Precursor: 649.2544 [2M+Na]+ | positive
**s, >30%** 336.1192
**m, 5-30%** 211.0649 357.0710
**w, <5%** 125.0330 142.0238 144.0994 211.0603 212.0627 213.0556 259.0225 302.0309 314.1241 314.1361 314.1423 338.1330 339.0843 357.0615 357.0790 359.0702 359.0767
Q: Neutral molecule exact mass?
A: 313.1314
Q: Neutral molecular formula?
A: C18H19NO4
Q: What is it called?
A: methyl 1-(3-hydroxynaphthalene-2-carbonyl)piperidine-4-carboxylate
Q: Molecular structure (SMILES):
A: c1c(O)c(C(=O)N2CCC(C(=O)OC)CC2)cc2ccccc12
Q: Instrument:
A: Bruker timsTOF Pro 2
Q: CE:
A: 40 eV
Q: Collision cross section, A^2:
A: 246.4
